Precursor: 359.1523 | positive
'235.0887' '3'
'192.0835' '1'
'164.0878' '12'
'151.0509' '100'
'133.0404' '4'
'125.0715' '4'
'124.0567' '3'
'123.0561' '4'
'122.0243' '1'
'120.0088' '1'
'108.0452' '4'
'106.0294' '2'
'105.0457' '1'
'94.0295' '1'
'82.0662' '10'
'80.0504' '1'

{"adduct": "[M+H]+", "formula": "C18H19FN4O3", "fragments": "164.0878 C10H11FN+, 82.0662 C5H8N+", "smiles": "Cn1cc(C(N)=O)cc1C(=O)NC1CCCN(c2ccccc2F)C1=O", "instrument": "Bruker timsTOF Pro 2", "collision_energy": "40 eV", "ccs": "188.3"}
